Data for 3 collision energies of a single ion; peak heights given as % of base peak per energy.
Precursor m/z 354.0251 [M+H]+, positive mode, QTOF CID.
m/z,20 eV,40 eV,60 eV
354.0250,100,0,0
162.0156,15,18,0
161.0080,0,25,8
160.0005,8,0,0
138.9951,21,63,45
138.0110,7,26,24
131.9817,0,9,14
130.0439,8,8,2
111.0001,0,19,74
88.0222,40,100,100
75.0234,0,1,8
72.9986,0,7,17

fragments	162.0156 C4H8N3S2+; 131.9817 C3H4N2S2+; 111.0001 C6H4Cl+
formula	C13H12ClN5OS2
name	5-({[5-(4-chlorophenyl)-1,2,4-oxadiazol-3-yl]methyl}sulfanyl)-N,N-dimethyl-1,3,4-thiadiazol-2-amine
smiles	CN(C)c1nnc(SCc2noc(-c3ccc(Cl)cc3)n2)s1
